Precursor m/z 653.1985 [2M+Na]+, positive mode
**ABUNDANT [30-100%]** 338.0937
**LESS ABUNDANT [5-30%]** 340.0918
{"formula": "C16H17N3O2S", "rdbe": "10", "instrument": "Bruker timsTOF Pro 2", "collision_energy": "20/40/60 eV combined", "ccs": "234.2"}
